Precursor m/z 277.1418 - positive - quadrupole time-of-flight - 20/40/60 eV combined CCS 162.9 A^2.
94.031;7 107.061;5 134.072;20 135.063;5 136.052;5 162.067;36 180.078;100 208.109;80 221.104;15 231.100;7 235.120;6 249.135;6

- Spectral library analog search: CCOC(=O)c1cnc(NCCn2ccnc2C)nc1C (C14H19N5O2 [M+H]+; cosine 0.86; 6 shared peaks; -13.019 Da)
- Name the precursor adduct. [M+H]+
- Molecular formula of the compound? C12H16N6O2
- Compound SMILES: CCOC(=O)c1cnc(NCCn2ccnn2)nc1C
